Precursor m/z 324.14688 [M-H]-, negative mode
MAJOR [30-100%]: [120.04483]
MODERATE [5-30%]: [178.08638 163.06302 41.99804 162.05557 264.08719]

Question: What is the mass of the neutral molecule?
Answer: 325.1539
Question: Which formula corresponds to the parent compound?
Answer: C17H19N5O2
Question: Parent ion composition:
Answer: C17H18N5O2-
Question: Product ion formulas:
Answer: 162.05557 C9H8NO2-, 120.04483 C7H6NO-, 41.99804 CNO-
Question: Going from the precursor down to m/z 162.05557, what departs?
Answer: C8H10N4
Question: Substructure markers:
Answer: 41.99804 = cyanate
Question: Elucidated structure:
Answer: COc1cccc(CNC(=O)CCNc2cnc3cnccn23)c1
Question: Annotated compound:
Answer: 3-({IMIDAZO[1,2-A]PYRAZIN-3-YL}AMINO)-N-[(3-METHOXYPHENYL)METHYL]PROPANAMIDE
Question: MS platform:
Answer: Orbitrap ID-X
Question: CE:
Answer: NCE 60
